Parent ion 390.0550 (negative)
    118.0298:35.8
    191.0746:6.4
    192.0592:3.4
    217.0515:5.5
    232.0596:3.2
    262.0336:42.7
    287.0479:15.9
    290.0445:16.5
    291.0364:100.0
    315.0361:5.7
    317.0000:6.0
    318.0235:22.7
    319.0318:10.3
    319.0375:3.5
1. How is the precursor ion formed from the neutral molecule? [M-H]-
2. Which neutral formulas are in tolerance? C20H13N3O4S (-1.0 ppm), C12H21Cl2FN3O4P (-2.0 ppm), C28H9NO2 (-2.7 ppm), C11H13F4N3O8 (-4.1 ppm), C12H11F6N3O5 (+5.1 ppm); 185 CHNOPSFCl formulas within 10 ppm
3. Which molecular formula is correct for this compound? C20H13N3O4S
4. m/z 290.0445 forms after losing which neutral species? C3H4N2S
5. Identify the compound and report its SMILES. COc1ccc(C2c3c(oc4ccccc4c3=O)C(=O)N2c2nncs2)cc1
6. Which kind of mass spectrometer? Bruker timsTOF Pro 2
7. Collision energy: 60 eV
8. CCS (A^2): 191.9
